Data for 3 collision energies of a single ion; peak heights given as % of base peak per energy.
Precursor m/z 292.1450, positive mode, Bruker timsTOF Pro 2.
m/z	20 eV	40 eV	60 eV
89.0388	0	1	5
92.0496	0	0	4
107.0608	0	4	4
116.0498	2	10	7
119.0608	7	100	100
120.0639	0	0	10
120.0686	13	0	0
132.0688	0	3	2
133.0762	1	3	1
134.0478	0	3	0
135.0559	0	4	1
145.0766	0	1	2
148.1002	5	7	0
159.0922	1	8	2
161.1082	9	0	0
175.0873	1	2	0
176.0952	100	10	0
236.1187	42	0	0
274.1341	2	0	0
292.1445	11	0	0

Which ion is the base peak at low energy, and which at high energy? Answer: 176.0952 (C10H12N2O+) and 119.0608 (C7H7N2+), respectively.
{"adduct": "[M+H]+", "fragments": "236.1187 C15H14N3+; 176.0952 C10H12N2O+; 120.0686 C7H8N2+; 119.0608 C7H7N2+; 116.0498 C8H6N+", "formula": "C18H17N3O", "smiles": "CC1CN(Cc2cccc(C#N)c2)c2ccccc2NC1=O"}
